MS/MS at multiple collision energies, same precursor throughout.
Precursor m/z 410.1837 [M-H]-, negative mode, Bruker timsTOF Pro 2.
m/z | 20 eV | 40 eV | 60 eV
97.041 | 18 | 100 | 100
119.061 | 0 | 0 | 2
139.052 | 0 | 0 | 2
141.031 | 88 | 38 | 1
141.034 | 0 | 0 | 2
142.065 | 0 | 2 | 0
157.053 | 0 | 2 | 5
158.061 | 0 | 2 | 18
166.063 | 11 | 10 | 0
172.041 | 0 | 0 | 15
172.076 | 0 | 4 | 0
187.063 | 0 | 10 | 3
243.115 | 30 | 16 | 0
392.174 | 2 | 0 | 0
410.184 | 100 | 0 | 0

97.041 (C4H5N2O-) becomes the base peak at high energy, while 410.184 (C21H24N5O4-) holds that role at low energy.
{"fragments": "243.115 C14H15N2O2-; 166.063 C7H8N3O2-; 97.041 C4H5N2O-", "formula": "C21H25N5O4", "smiles": "COc1cccc(-n2nc(C)c(C3COCCN3C(=O)c3cn(C)c(=O)[nH]3)c2C)c1"}
